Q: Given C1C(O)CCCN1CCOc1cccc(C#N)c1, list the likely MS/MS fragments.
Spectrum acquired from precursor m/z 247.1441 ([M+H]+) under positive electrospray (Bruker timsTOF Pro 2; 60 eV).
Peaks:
**moderate [5-30%]** 96.0808; 110.0970
**major [above 30% of base peak]** 83.0733; 82.0655; 102.0344; 91.0549; 116.0497; 75.0230
